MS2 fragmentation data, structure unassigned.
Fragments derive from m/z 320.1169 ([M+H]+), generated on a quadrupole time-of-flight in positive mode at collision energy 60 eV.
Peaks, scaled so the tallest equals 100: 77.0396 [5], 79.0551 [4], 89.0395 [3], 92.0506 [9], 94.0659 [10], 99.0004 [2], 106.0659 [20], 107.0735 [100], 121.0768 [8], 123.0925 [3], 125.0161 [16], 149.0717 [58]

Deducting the [M+H]+ adduct from the precursor gives 320.1169 - 1.0073 = 319.1096 Da.
Taking C16H18ClN3O2 from the 55 candidates at 10 ppm (+2.7 ppm error, RDBE 9).
Subformula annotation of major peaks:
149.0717 C8H9N2O+, loss of C8H10ClNO
125.0161 C7H6Cl+, loss of C9H13N3O2; chlorobenzyl
121.0768 C7H9N2+, loss of C9H10ClNO2
107.0735 C7H9N+, loss of C9H10ClN2O2
106.0659 C7H8N+, loss of C9H11ClN2O2
94.0659 C6H8N+, loss of C10H11ClN2O2
92.0506 C6H6N+, loss of C10H13ClN2O2
Portions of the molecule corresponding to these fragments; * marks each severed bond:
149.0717 *C(=O)NCc1cncc(C)c1
125.0161 *Cc1c(*)cccc1Cl
121.0768 *NCc1cncc(C)c1
107.0735 *Cc1cncc(C)c1
What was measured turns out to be COc1cccc(Cl)c1CNC(=O)NCc1cncc(C)c1, i.e. C16H18ClN3O2.
